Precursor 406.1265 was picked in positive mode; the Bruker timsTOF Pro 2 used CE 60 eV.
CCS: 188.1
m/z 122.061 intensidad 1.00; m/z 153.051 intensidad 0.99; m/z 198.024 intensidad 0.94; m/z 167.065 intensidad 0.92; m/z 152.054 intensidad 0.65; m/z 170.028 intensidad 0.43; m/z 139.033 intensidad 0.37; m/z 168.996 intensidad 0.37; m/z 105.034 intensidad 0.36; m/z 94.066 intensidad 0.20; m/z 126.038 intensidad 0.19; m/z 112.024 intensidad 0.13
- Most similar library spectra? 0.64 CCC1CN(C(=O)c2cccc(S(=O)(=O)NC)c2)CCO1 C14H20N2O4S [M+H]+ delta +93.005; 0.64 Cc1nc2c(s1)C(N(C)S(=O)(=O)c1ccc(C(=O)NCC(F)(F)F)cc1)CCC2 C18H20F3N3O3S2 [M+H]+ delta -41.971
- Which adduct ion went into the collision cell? [M+H]+
- what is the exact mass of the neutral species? 405.1181
- Formula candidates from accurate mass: C17H17F2N7OS (+2.2 ppm), C19H23N3O3S2 (+2.8 ppm), C15H20F5NO6 (-4.6 ppm), C14H23F3NO7P (+6.9 ppm); 157 CHNOPSFCl formulas within 10 ppm
- Which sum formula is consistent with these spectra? C19H23N3O3S2
- Precursor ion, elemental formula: C19H24N3O3S2+
- Any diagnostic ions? 105.034 = benzoyl
- Give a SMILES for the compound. Cc1nc2c(s1)C(N(C)S(=O)(=O)c1cccc(C(=O)NC3CC3)c1)CCC2
